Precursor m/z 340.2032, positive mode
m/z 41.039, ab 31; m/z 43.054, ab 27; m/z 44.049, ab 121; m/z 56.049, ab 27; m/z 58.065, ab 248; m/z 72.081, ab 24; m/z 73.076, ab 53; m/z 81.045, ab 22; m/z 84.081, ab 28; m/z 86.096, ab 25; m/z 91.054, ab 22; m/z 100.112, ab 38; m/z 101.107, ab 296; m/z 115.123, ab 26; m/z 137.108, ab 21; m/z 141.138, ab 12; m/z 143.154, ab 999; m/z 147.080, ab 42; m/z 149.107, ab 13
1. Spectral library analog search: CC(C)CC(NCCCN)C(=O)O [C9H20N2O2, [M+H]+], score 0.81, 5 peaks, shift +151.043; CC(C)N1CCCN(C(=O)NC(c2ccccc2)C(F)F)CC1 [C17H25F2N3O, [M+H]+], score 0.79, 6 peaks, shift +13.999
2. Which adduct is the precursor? [M+H]+
3. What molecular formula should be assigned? C17H26FN3O3
4. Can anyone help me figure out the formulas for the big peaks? 143.154 C8H19N2+, 101.107 C5H13N2+, 100.112 C6H14N+, 73.076 C3H9N2+, 58.065 C3H8N+, 44.049 C2H6N+, 41.039 C3H5+
5. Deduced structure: COc1cc(F)c(NC(=O)N2CCCN(C(C)C)CC2)cc1OC
6. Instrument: Orbitrap ID-X, MSn scans merged into one pseudo-MS2
7. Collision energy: stepped or merged NCE 15/20/30/40/60
